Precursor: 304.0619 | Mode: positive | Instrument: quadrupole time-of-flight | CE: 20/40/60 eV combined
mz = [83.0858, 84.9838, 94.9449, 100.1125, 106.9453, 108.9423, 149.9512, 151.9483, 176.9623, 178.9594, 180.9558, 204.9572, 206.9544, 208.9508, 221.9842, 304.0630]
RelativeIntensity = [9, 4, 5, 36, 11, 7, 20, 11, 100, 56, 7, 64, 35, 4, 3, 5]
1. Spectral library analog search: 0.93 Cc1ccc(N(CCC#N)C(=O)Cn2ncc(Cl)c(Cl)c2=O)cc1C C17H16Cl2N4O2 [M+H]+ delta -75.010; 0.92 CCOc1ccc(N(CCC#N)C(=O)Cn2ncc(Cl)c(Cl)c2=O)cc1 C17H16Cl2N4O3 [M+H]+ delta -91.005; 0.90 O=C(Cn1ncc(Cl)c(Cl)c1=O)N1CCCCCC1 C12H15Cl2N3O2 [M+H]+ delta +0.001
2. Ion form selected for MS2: [M+H]+
3. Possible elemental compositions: C9H18ClNO6S (+0.9 ppm), C12H15Cl2N3O2 (+1.6 ppm), C10H13F4NO3S (-2.0 ppm); 57 CHNOPSFCl formulas within 10 ppm
4. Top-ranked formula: C12H15Cl2N3O2
5. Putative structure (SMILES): O=C(Cn1ncc(Cl)c(Cl)c1=O)NC1CCCCC1
